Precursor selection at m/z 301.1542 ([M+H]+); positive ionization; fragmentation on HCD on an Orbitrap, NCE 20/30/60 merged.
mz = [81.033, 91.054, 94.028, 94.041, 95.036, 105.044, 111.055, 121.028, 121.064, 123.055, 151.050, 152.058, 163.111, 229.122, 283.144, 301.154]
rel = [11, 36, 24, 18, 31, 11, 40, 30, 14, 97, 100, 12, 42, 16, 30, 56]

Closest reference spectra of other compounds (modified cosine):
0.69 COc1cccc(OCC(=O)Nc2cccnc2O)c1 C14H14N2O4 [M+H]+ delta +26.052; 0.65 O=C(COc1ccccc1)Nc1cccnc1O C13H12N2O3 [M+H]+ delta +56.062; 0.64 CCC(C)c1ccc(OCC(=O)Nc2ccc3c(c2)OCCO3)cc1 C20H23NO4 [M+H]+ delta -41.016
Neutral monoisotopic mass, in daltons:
300.1474
Candidate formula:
C17H20N2O3
Peak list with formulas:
163.111 C11H15O+; 151.050 C7H7N2O2+; 123.055 C6H7N2O+
Candidate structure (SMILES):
CCCCc1ccc(OCC(=O)NN=Cc2ccco2)cc1
Molecule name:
2-(4-butylphenoxy)-N'-(2-furylmethylene)acetohydrazide
